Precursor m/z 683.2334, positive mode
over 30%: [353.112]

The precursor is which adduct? [2M+Na]+. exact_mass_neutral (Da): 330.1216. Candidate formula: C17H18N2O5. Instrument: Bruker timsTOF Pro 2. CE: 20/40/60 eV combined. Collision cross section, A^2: 244.3.
